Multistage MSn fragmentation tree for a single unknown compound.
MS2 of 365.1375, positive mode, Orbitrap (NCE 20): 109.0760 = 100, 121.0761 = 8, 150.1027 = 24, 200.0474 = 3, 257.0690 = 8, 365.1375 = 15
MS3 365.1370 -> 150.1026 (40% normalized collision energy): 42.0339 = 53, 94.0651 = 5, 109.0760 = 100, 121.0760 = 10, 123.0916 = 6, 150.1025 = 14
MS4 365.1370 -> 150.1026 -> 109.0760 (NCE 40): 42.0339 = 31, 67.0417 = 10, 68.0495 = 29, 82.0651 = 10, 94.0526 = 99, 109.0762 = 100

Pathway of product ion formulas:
C17H22ClN4O3+ -(C9H10ClNO3)-> C8H12N3+ -(C2H3N)-> C6H9N2+
Q: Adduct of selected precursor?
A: [M+H]+
Q: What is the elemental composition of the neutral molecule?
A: C17H21ClN4O3
Q: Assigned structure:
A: c1c(OC)c(Cl)cc(NC(=O)CN2CCc3c(ncn3C)C2)c1OC
